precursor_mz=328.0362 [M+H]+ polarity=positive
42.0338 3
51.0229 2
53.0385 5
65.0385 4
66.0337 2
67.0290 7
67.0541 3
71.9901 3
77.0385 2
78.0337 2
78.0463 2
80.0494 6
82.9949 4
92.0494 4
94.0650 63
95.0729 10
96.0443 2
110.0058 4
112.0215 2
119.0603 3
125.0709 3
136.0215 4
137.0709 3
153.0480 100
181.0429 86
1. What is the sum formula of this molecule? C11H13N5OS3
2. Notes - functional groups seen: amide, thioether, pyrimidine
3. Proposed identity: 2-[(4,6-dimethylpyrimidin-2-yl)sulfanyl]-N-[5-(methylsulfanyl)-1,3,4-thiadiazol-2-yl]acetamide
4. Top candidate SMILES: CSc1nnc(NC(=O)CSc2nc(C)cc(C)n2)s1
5. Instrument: Orbitrap ID-X, MSn scans merged into one pseudo-MS2
6. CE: NCE 15/20/40/60 merged
